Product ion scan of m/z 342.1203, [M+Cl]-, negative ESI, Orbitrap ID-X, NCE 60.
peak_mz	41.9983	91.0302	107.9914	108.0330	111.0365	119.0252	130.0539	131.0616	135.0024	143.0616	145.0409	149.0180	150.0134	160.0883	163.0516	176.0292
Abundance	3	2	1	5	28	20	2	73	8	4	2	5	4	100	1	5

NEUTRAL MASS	307.1496
CANDIDATE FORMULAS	C18H23ClFN (+1.9 ppm), C11H25N5OS2 (+2.8 ppm), C16H19F2N3O (+4.2 ppm), C10H22ClN7O2 (-4.7 ppm); 12 CHNOPSFCl formulas within 5 ppm
FORMULA	C16H19F2N3O
FRAGMENTS	160.0883 C9H10N3-; 143.0616 C9H7N2-; 131.0616 C8H7N2-
